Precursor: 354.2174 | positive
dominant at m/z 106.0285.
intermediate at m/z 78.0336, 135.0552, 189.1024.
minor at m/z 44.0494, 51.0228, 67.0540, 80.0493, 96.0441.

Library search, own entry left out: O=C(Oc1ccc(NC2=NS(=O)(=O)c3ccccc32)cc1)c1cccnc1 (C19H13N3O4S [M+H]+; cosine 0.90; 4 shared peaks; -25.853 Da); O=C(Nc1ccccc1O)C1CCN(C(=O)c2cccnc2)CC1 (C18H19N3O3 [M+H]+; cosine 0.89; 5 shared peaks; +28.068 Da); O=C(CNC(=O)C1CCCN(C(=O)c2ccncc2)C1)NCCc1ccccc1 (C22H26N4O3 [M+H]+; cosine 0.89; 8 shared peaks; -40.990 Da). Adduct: [M+H]+. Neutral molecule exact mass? 353.2103. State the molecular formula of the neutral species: C21H27N3O2. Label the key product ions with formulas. 135.0552 C7H7N2O+, 106.0285 C6H4NO+, 78.0336 C5H4N+. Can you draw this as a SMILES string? Cc1ccc(C)c(OCCNC2CCN(C(=O)c3ccncc3)CC2)c1. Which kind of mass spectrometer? Orbitrap ID-X. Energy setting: NCE 60.
